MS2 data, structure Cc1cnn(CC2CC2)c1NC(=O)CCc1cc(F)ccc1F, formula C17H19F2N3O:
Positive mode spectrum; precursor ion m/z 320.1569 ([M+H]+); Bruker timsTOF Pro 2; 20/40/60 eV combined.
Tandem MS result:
{"msms": [[81.045,0.07,"C4H5N2+"],[98.072,0.69,"C4H8N3+"],[101.039,0.13,"C8H5+"],[110.072,0.18,"C5H8N3+"],[121.045,0.13,"C8H6F+"],[124.087,0.04,"C6H10N3+"],[127.036,0.14,"C7H5F2+"],[141.052,0.22,"C8H7F2+"],[152.119,0.21],[228.094,0.09],[248.100,0.20,"C13H12F2N3+"],[266.111,1.00,"C13H14F2N3O+"],[278.111,0.08,"C14H14F2N3O+"],[302.146,0.03,"C17H18F2N3+"],[320.158,0.95,"C17H20F2N3O+"]]}
Ion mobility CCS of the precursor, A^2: 172.2
